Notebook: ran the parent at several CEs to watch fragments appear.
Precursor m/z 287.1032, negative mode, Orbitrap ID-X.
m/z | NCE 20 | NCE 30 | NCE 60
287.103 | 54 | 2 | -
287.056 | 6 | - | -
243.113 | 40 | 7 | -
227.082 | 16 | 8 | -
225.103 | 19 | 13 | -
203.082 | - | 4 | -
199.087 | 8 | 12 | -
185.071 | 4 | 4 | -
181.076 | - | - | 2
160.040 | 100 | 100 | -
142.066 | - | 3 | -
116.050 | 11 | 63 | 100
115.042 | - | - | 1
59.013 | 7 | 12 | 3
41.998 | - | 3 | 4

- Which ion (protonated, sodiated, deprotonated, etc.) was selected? [M-H]-
- Peak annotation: 243.113 C14H15N2O2-, 227.082 C13H11N2O2-, 225.103 C14H13N2O-, 199.087 C12H11N2O-, 116.050 C8H6N-, 59.013 C2H3O2-
- Molecular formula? C15H16N2O4
- SMILES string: O=C(O)CC1CN(C(=O)c2cc3ccccc3[nH]2)CCO1
